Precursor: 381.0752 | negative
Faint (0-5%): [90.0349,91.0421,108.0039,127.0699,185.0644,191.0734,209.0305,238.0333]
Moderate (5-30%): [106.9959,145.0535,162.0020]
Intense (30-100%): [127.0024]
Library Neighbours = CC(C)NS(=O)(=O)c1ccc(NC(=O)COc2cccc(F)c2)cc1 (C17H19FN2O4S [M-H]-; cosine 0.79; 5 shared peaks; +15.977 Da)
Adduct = [M-H]-
Neutral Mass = 382.0821
Candidate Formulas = C17H19FN2O3S2 (+1.0 ppm), C15H16F2N6S2 (-5.5 ppm), C13H16F6O6 (-6.9 ppm), C10H11ClF4N10 (+8.4 ppm); 186 CHNOPSFCl formulas within 10 ppm
Formula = C17H19FN2O3S2
Name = N-[3-(dimethylsulfamoyl)phenyl]-2-[(2-fluorophenyl)sulfanyl]propanamide
Smiles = CC(Sc1ccccc1F)C(=O)Nc1cccc(S(=O)(=O)N(C)C)c1
Instrument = Bruker timsTOF Pro 2
Collision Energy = 60 eV
Ccs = 187.3
